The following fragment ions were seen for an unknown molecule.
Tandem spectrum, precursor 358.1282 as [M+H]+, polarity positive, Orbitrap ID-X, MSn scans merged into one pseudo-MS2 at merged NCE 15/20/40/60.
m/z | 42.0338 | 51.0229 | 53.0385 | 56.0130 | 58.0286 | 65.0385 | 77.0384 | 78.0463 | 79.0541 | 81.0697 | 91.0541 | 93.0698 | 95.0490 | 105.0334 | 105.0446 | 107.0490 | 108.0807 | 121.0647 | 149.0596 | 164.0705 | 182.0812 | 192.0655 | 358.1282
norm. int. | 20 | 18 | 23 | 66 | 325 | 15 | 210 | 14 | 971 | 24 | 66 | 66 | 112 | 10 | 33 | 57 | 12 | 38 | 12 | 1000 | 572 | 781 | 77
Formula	C19H19NO6
Smiles	COc1ccc(C(=O)COC(=O)CN2C(=O)C3CC=CCC3C2=O)cc1
Name	2-(4-methoxyphenyl)-2-oxoethyl (1,3-dioxo-1,3,3a,4,7,7a-hexahydro-2H-isoindol-2-yl)acetate
